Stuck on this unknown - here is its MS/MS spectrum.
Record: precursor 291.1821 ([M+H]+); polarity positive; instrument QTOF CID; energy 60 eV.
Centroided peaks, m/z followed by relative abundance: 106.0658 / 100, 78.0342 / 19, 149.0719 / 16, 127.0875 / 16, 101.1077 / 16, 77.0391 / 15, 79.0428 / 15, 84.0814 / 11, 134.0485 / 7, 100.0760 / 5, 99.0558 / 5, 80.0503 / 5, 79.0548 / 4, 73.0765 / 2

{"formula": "C15H22N4O2", "smiles": "C(C)(NC(=O)N1CCCN(C(C)=O)CC1)c1cccnc1"}
